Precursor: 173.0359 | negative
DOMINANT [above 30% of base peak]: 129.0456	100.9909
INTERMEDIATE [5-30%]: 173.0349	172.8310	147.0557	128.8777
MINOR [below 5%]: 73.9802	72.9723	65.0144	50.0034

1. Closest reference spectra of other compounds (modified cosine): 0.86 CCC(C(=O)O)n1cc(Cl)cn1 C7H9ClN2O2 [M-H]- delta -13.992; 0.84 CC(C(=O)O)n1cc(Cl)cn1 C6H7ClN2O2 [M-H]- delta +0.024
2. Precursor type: [M-H]-
3. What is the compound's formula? C9H6N2O2
4. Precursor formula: C9H5N2O2-
5. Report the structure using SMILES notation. O=C(O)c1ccnc2ccncc12
6. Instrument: Orbitrap ID-X, MSn scans merged into one pseudo-MS2
7. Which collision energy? NCE 15/20/40/60 merged
